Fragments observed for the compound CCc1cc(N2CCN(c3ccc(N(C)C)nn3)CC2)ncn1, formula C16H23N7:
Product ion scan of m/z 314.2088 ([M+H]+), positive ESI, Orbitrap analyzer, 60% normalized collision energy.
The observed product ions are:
191.1292,56.8%;
176.1184,20.0%;
165.1136,47.3%;
161.0949,4.4%;
150.1026,100.0%;
149.0821,4.8%;
148.0869,32.8%;
135.0790,11.0%;
123.0916,11.3%;
122.0712,45.3%;
121.0760,7.3%;
107.0603,10.9%;
95.0603,3.8%;
80.0493,5.5%;
70.0650,5.0%;
44.0495,16.0%
